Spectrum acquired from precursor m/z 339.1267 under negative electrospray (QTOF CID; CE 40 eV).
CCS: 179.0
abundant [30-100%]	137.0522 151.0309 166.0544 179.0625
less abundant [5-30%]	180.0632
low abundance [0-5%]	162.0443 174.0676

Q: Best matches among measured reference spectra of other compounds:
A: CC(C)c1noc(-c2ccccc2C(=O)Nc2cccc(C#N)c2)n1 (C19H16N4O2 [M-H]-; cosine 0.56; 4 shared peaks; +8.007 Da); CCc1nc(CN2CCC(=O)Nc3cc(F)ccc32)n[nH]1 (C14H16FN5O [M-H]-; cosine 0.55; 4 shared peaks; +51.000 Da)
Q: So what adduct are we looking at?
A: [M-H]-
Q: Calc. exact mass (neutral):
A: 340.1336
Q: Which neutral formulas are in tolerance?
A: C9H19F2N8O2P (+0.9 ppm), C18H17FN4O2 (+1.2 ppm), C18H22F2O2S (+9.2 ppm); 59 CHNOPSFCl formulas within 10 ppm
Q: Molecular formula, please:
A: C18H17FN4O2
Q: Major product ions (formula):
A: 179.0625 C9H8FN2O-; 166.0544 C8H7FN2O-; 151.0309 C7H4FN2O-; 137.0522 C7H6FN2-
Q: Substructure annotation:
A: amide, aniline nitrogen, benzene ring, aryl fluoride
Q: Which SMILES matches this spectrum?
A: n1nc(CNc2cc(NC(C)=O)ccc2F)oc1-c1ccccc1C
